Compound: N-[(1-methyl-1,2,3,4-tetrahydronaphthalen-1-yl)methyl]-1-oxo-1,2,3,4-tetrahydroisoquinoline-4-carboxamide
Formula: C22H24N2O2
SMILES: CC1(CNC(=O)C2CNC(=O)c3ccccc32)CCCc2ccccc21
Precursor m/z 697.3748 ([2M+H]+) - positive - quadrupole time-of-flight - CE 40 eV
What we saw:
strong (>30%): 320.1649 [C21H22NO2+] 349.1910 [C22H25N2O2+]
medium (5-30%): 159.1185 [C12H15+] 162.0553 [C9H8NO2+] 191.0826 [C10H11N2O2+]
CCS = 260.0
